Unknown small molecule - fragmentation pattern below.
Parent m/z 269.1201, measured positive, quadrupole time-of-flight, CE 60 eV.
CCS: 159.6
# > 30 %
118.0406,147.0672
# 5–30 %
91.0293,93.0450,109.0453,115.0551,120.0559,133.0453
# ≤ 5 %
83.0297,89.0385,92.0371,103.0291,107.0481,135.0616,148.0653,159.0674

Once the [M+H]+ adduct is accounted for, M = 269.1201 - 1.0073 = 268.1128 Da.
Note: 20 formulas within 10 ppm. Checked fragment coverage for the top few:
C15H13FN4 +1.5 ppm, 99%
C12H14F2N4O -2.8 ppm, 99%
C14H18ClFN2 -5.3 ppm, 37%
C10H16N6OS +8.2 ppm, 87%
Coverage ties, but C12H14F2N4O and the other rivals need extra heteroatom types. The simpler C15H13FN4 is right (+1.5 ppm; RDBE 11).
Which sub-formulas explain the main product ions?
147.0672 C7H7N4+, loss of C8H7F
135.0616 C9H8F+, loss of C6H6N4
133.0453 C9H6F+, loss of C6H8N4
120.0559 C6H6N3+, loss of C9H8FN
118.0406 C6H4N3+, loss of C9H10FN
115.0551 C9H7+, loss of C6H7FN4
109.0453 C7H6F+, loss of C8H8N4; fluorobenzyl
Structural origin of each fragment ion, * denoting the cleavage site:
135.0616 *CCc1cccc(F)c1C*
133.0453 *CCc1cccc(F)c1C*
120.0559 *c1ncnc2[nH]ccc12
118.0406 *c1ncnc2[nH]ccc12
Output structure Fc1cccc2c1CN(c1ncnc3[nH]ccc13)CC2, formula C15H13FN4.
